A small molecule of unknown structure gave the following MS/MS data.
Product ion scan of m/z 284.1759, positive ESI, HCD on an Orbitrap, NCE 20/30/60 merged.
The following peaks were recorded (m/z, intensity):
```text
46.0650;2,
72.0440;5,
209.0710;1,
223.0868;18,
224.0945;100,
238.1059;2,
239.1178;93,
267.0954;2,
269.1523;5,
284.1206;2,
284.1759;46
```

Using [M+H]+, the arithmetic 284.1759 - 1.0073 gives 283.1686 Da for M.
With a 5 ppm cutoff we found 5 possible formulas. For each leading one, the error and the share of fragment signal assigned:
C9H23ClFN7 -0.4 ppm, 88%
C17H21N3O +0.6 ppm, 88%
C7H19F2N9O +2.0 ppm, 88%
C9H25N5O3S +2.9 ppm, 44%
Rather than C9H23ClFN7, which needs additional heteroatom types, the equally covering C17H21N3O is selected (+0.6 ppm, RDBE 9).
Taking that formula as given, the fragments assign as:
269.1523 C16H19N3O+, loss of a methyl radical (CH3)
239.1178 C15H15N2O+, loss of dimethylamine or ethylamine (C2H7N)
224.0945 C14H12N2O+, loss of C3H10N
223.0868 C14H11N2O+, loss of C3H11N
72.0440 C3H6NO+, loss of C14H16N2
Portions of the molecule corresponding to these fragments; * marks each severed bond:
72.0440 *C(=O)N(C)C
Classification: Benzenoids > Benzene and substituted derivatives > Biphenyls and derivatives
Solution: Atglistatin (C17H21N3O), SMILES CN(C)C(=O)Nc1cccc(-c2ccc(N(C)C)cc2)c1.
